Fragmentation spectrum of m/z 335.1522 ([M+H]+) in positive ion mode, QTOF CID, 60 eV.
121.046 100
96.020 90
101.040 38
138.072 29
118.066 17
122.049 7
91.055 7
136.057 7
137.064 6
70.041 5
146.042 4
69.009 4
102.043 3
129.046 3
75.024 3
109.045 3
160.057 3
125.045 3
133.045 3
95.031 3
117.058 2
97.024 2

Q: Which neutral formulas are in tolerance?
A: C15H27Cl2F3 (+2.2 ppm), C16H19FN4O3 (+2.4 ppm), C16H19F5N2 (-5.7 ppm), C15H27ClN2O2S (-9.7 ppm); 56 CHNOPSFCl formulas within 10 ppm
Q: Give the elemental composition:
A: C16H19FN4O3
Q: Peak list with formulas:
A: 138.072 C8H9FN+, 137.064 C8H8FN+, 136.057 C8H7FN+, 121.046 C8H6F+, 70.041 C2H4N3+
Q: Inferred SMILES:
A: CC(C)(C)n1cnc(C(=O)NCC(C(=O)O)c2ccc(F)cc2)n1
Q: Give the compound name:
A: 3-[(1-tert-butyl-1H-1,2,4-triazol-3-yl)formamido]-2-(4-fluorophenyl)propanoic acid
